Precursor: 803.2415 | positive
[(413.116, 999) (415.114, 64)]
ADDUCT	[2M+Na]+
FORMULA	C19H20ClFN4O2
INSTRUMENT	Bruker timsTOF Pro 2
COLLISION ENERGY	20/40/60 eV combined
CCS	263.2
